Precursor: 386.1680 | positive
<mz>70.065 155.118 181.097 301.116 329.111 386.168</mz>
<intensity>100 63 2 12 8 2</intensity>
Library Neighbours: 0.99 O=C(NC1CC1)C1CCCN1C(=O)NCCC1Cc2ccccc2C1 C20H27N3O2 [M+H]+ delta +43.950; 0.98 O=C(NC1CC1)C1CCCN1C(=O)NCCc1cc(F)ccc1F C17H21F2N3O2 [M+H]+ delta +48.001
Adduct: [M+H]+
Candidate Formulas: C16H27N5O2S2 (+0.3 ppm), C23H25ClFNO (-0.4 ppm), C18H22F3N3O3 (-1.6 ppm), C11H28ClN9S2 (+2.5 ppm); 46 CHNOPSFCl formulas within 5 ppm
Formula: C18H22F3N3O3
Fragments: 329.111 C15H16F3N2O3+, 301.116 C14H16F3N2O2+, 155.118 C8H15N2O+, 70.065 C4H8N+
Groups: amide; urea; benzene ring; pyrrolidine; trifluoromethyl
Smiles: O=C(NC1CC1)C1CCCN1C(=O)NCCc1ccc(OC(F)(F)F)cc1
Instrument: Orbitrap ID-X
Collision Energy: NCE 15/20/60 merged
